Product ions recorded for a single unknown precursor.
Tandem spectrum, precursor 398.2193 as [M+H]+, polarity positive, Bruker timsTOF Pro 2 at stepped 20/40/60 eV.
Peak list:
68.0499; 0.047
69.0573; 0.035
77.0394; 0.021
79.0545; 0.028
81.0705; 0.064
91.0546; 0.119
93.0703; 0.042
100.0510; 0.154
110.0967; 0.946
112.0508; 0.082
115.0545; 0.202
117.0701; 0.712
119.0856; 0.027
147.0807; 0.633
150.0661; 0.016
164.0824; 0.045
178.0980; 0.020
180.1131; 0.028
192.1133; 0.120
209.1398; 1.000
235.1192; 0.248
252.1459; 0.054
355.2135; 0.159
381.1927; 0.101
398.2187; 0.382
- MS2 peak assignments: 235.1192 C11H15N4O2+; 209.1398 C10H17N4O+; 147.0807 C10H11O+; 117.0701 C9H9+; 110.0967 C7H12N+
- Neutral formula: C21H27N5O3
- Putative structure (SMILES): Cn1c(C2C(C3CC3)CCN2C(=O)NCc2cccc3c2CCOC3)n[nH]c1=O
